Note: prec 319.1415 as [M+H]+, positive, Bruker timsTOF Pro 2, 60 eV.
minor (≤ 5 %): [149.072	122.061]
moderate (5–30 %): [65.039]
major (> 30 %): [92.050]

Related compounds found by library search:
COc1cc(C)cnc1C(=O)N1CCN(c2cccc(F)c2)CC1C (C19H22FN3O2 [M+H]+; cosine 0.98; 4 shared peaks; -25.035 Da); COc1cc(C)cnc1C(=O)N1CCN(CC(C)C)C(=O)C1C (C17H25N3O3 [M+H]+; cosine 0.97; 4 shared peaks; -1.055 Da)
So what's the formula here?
C15H18N4O4
Compound:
3-methoxy-5-methyl-N-[(3S,4S)-4-(1H-pyrazol-4-yloxy)oxolan-3-yl]pyridine-2-carboxamide
Which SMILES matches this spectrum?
COc1cc(C)cnc1C(=O)NC1COCC1Oc1cn[nH]c1
